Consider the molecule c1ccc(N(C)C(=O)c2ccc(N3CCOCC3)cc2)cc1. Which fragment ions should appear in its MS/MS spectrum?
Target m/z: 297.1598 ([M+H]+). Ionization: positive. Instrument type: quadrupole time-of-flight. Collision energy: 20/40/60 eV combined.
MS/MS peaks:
#ProductMz|norm. int.|ion
77.0392|3|C6H5+
91.0547|5|C7H7+
106.0658|5|C7H8N+
117.0576|2|C8H7N+
118.0657|3|C8H8N+
132.0814|2|C9H10N+
134.0608|6|C8H8NO+
162.0922|2|C10H12NO+
190.0877|100|C11H12NO2+
297.1605|36|C18H21N2O2+
CCS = 172.6
